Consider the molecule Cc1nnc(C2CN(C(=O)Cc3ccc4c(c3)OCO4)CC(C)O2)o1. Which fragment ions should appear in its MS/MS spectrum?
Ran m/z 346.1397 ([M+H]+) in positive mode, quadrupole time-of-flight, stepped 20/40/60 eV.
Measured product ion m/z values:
over 30%: 135.045,184.109,346.140
5 to 30%: 100.077,77.040,220.098
up to 5%: 105.034,85.040,262.109,328.130,79.055
Ion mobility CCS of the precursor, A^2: 174.8
